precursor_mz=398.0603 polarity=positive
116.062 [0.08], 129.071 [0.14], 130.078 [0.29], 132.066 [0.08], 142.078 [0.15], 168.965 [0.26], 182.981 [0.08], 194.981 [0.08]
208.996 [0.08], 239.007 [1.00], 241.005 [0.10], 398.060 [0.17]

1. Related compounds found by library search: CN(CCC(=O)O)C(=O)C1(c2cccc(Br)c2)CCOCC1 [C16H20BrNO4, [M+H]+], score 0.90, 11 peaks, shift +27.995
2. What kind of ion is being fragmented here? [M+H]+
3. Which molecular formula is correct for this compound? C17H20BrNO5
4. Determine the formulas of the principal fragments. 239.007 C11H12BrO+; 168.965 C7H6Br+; 142.078 C11H10+; 130.078 C10H10+; 129.071 C10H9+
5. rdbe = 8
6. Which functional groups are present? carboxylic acid; amide; benzene ring; morpholine; aryl bromide
7. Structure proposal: O=C(O)C1CN(C(=O)C2(c3cccc(Br)c3)CCOCC2)CCO1
8. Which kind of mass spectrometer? Bruker timsTOF Pro 2
9. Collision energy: 20/40/60 eV combined
10. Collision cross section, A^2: 175.1
